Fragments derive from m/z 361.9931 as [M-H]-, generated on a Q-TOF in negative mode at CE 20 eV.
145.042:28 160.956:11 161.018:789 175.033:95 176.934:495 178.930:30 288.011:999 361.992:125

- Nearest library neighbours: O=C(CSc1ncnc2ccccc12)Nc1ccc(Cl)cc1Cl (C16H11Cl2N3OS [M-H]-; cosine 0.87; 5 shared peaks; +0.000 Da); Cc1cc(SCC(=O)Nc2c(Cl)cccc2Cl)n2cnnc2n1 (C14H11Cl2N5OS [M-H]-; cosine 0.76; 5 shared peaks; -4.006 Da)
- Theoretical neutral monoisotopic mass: 363.0000
- Which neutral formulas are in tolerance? C9H11ClFNO11 (-0.2 ppm), C16H11Cl2N3OS (+1.1 ppm), C10H15ClFNO6S2 (-2.6 ppm), C11H3ClFN9O3 (-7.6 ppm); 136 CHNOPSFCl formulas within 10 ppm
- What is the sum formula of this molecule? C16H11Cl2N3OS
- How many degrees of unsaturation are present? 12
- Groups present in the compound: amide; thioether; benzene ring; pyrimidine; aryl chloride
- Structure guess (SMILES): O=C(CSc1ncnc2ccccc12)Nc1c(Cl)cccc1Cl
